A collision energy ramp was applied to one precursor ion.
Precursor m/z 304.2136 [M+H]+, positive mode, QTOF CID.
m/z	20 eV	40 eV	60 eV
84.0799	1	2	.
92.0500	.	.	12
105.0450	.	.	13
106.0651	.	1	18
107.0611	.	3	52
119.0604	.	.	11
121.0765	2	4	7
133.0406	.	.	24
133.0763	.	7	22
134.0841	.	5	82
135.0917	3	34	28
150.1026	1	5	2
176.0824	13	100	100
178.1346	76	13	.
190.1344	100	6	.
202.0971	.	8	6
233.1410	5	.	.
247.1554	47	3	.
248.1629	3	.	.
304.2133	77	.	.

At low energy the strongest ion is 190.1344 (C11H16N3+), but at high energy 176.0824 (C9H10N3O+) outgrows it.
{"fragments": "247.1554 C13H19N4O+, 190.1344 C11H16N3+, 178.1346 C10H16N3+, 176.0824 C9H10N3O+, 135.0917 C8H11N2+, 134.0841 C8H10N2+, 133.0763 C8H9N2+, 133.0406 C7H5N2O+", "formula": "C16H25N5O", "smiles": "CN1CCN(c2ccc(CNC(=O)NCC3CC3)cn2)CC1"}
